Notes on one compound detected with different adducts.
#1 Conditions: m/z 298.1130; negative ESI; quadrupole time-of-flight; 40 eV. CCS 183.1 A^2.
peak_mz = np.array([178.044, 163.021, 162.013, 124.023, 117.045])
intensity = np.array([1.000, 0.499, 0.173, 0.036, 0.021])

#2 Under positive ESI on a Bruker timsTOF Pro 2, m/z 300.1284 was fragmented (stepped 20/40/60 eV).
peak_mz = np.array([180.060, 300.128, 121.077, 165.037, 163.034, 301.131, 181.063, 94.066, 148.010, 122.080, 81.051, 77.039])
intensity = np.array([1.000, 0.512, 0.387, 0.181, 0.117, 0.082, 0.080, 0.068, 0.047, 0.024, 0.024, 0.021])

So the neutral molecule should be 299.1203 from 298.1130 as [M-H]-; 299.1211 from 300.1284 as [M+H]+.
{"formula": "C15H17N5S", "fragments": "from the [M-H]- precursor, 178.044 C8H8N3S-, 163.021 C7H5N3S-, 162.013 C7H4N3S-", "smiles": "CCc1cc2c(NC3CCCc4cn[nH]c43)ncnc2s1"}
